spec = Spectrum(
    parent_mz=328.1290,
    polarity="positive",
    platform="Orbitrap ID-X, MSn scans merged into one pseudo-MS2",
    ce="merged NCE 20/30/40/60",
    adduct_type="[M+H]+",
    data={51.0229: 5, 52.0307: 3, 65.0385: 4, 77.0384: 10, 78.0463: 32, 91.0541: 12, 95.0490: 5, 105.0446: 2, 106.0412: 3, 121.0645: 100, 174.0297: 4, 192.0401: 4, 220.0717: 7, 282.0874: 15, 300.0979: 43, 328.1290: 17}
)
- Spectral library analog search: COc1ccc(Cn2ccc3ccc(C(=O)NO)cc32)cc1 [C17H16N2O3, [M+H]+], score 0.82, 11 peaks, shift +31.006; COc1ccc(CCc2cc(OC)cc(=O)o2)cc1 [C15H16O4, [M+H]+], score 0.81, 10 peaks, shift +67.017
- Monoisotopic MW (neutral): 327.1219
- Which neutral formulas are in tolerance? C17H17N3O4 (-0.6 ppm), C14H21ClF3NO2 (+1.3 ppm), C17H23ClFNS (-2.0 ppm), C11H18N7O3P (+2.6 ppm), C10H14FN9O3 (+4.2 ppm); 26 CHNOPSFCl formulas within 5 ppm
- Suggest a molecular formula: C17H17N3O4
- Assign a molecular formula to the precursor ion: C17H18N3O4+
- Which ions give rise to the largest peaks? 300.0979 C15H14N3O4+, 282.0874 C15H12N3O3+, 121.0645 C8H9O+, 91.0541 C7H7+, 78.0463 C6H6+
- What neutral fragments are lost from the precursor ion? C2H4 (ethylene) to 300.0979; C2H6O (ethanol) to 282.0874
- SMILES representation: CCOC(=O)c1c[nH]c2c(cnn2Cc2ccc(OC)cc2)c1=O
